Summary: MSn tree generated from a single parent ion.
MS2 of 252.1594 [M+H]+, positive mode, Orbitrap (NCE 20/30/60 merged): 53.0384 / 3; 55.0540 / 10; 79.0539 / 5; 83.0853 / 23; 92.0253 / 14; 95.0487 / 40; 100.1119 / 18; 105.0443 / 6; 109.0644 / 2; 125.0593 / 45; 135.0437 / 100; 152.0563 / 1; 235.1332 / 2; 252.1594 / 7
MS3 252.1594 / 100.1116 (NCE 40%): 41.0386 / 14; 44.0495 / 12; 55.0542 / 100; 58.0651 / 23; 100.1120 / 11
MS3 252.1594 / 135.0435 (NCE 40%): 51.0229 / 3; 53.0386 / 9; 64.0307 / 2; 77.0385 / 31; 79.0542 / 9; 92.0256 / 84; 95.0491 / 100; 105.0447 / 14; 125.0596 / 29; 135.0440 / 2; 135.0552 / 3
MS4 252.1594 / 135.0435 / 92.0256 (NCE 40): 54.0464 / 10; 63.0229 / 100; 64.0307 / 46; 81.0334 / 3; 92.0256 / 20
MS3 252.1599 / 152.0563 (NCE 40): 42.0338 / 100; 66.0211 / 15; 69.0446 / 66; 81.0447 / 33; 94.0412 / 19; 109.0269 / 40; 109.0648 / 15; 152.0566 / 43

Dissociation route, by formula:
C14H22NO3+, minus C8H8O3 gives C6H14N+
C14H22NO3+, minus C6H15NO gives C8H7O2+, minus C2H3O gives C6H4O+
FORMULA: C14H21NO3
NAME: N-(1-hydroxy-4-methylpentan-2-yl)-3-methoxybenzamide
SMILES: COc1cccc(C(=O)NC(CO)CC(C)C)c1
